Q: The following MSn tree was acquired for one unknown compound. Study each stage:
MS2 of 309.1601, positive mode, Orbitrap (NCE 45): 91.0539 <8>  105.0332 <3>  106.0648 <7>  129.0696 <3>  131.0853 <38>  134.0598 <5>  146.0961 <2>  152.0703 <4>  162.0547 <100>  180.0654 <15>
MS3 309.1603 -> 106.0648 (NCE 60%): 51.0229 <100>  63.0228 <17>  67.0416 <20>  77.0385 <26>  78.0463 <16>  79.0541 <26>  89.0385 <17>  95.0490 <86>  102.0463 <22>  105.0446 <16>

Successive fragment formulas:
C19H21N2O2+ -(C12H13NO2)-> C7H8N+
{"adduct": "[M+H]+", "formula": "C19H20N2O2", "smiles": "O=C(c1cccc2c1OCCN2)N1CCC(c2ccccc2)C1"}
